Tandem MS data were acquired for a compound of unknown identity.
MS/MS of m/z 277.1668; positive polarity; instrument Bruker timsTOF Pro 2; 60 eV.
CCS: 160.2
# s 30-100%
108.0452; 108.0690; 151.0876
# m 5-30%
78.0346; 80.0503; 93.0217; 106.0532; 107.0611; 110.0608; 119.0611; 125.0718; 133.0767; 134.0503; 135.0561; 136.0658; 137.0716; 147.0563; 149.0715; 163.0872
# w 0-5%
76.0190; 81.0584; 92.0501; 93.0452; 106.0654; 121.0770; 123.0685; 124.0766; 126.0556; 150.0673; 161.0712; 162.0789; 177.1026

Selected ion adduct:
[M+H]+
Best-fit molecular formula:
C14H20N4O2
Structure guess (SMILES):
C=CCNC(=O)N1CCN(c2cc(OC)ccn2)CC1
